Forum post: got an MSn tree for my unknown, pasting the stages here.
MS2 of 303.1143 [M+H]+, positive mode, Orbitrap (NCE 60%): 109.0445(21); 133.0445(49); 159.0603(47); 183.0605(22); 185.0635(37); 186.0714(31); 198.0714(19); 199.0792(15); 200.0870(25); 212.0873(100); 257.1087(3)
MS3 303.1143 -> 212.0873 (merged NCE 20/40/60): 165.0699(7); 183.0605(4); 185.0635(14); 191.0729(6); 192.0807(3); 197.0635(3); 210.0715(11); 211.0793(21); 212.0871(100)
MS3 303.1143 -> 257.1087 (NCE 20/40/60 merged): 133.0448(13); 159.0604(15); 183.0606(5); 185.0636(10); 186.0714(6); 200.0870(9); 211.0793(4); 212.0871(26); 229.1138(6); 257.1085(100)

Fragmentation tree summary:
C16H16FN2O3+ -(CH2O2)-> C15H14FN2O+
Give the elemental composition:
C16H15FN2O3
Any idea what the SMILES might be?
O=C(NCCCc1cccc(F)c1)c1ccnc(C(=O)O)c1
